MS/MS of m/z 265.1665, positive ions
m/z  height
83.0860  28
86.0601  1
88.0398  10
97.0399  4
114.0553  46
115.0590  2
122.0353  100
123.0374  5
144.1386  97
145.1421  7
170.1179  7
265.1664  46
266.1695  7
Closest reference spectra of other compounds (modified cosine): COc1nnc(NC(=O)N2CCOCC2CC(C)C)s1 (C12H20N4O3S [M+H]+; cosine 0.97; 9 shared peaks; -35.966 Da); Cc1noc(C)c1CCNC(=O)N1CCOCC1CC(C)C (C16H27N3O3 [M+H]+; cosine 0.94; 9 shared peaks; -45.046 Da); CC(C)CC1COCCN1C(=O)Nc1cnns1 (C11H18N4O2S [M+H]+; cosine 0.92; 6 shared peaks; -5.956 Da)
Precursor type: [M+H]+
Composition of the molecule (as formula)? C13H20N4O2
Major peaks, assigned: 144.1386 C8H18NO+; 122.0353 C5H4N3O+; 114.0553 C5H8NO2+; 88.0398 C3H6NO2+; 83.0860 C6H11+
SMILES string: c1(NC(=O)N2CCOCC2CC(C)C)ccnnc1
Compound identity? 3-(2-methylpropyl)-N-(pyridazin-4-yl)morpholine-4-carboxamide
MS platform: Bruker timsTOF Pro 2
Which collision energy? 20 eV
CCS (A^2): 167.5
